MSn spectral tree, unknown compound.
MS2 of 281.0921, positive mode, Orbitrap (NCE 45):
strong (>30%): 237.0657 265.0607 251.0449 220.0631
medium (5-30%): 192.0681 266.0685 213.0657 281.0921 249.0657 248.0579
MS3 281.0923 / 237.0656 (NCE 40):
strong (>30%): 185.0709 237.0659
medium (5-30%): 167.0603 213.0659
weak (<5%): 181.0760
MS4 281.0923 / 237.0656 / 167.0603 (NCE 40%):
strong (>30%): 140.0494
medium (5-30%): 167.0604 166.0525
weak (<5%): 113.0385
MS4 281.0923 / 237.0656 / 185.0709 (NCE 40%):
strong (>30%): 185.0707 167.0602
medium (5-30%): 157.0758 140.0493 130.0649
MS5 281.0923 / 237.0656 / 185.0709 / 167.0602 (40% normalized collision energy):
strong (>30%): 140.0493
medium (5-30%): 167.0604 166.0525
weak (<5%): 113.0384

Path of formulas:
C16H13N2O3+, minus C2H4O gives C14H9N2O2+, minus C3O gives C11H9N2O+, minus H2O gives C11H7N2+
Which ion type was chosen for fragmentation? [M+H]+. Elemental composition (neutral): C16H12N2O3. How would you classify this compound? Alkaloids and derivatives / Indolonaphthyridine alkaloids. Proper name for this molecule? 4,5-DIMETHOXYCANTHIN-6-ONE. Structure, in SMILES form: COc1c(OC)c2nccc3c4ccccc4n(c1=O)c23.
